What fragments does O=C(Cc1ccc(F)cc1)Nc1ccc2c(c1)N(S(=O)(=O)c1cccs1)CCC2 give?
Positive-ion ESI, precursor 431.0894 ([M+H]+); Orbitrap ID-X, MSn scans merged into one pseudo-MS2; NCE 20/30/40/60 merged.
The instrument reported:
[
77.0385: 7 <C6H5+>
95.0490: 5
103.0541: 10 <C8H7+>
109.0447: 31 <C7H6F+>
120.0806: 5 <C8H10N+>
130.0649: 38 <C9H8N+>
131.0602: 2
131.0728: 2 <C9H9N+>
132.0681: 17
145.0758: 7 <C9H9N2+>
147.0914: 78 <C9H11N2+>
148.0755: 7 <C9H10NO+>
148.0992: 10 <C9H12N2+>
203.0636: 2
231.0950: 6
265.1134: 3 <C17H14FN2+>
283.1242: 100 <C17H16FN2O+>
284.1319: 8 <C17H17FN2O+>
367.1272: 9
431.0893: 21 <C21H20FN2O3S2+>
]
